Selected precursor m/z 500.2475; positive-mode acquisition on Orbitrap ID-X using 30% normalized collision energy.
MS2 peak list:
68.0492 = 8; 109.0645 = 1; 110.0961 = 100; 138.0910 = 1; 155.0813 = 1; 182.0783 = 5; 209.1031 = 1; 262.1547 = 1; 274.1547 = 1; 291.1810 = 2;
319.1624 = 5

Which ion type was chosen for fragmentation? [M+H]+
What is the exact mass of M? 499.2406
Which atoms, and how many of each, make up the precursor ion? C23H33F3N5O4+
Note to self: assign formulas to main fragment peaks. 182.0783 C7H11F3NO+; 110.0961 C7H12N+; 68.0492 C4H6N+
m/z 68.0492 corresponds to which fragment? C4H6N+
Product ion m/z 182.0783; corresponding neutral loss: C16H22N4O3
Formula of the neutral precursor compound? C23H32F3N5O4
Index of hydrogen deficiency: 9
Please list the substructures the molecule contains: amide; lactam; nitrile; piperidine; pyrrolidine; trifluoromethyl
Give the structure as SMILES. CC(C)(C)C(NC(=O)C(F)(F)F)C(=O)N1CC2C(C1C(=O)NC(C#N)CC1CCNC1=O)C2(C)C
Compound: Nirmatrelvir
